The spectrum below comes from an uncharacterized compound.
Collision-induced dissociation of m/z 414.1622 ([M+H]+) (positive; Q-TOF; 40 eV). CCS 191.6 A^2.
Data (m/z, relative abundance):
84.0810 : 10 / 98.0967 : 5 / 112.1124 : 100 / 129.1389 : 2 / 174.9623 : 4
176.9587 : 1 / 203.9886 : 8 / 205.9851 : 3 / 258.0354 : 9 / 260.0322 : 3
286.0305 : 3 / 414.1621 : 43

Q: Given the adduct [M+H]+, what is the neutral mass? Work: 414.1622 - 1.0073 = 413.1549 Da.
Formula: C19H28ClN3O3S, +2.3 ppm, RDBE 7 (one of 141 candidates at 10 ppm).
Assigned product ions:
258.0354 C11H13ClNO2S+, loss of C8H16N2O
203.9886 C7H7ClNO2S+, loss of C12H22N2O
112.1124 C7H14N+, loss of C12H15ClN2O3S
98.0967 C6H12N+, loss of C13H17ClN2O3S
84.0810 C5H10N+, loss of C14H19ClN2O3S; tetrahydropyridinium (piperidine type)
Fragments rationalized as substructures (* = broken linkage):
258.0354 *C1CCN(S(=O)(=O)c2ccc(Cl)cc2)CC1
112.1124 *CC1CCCN1CC
98.0967 *C1CCCN1CC
Conclusion: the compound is CCN1CCCC1CNC(=O)C1CCN(S(=O)(=O)c2ccc(Cl)cc2)CC1, formula C19H28ClN3O3S.
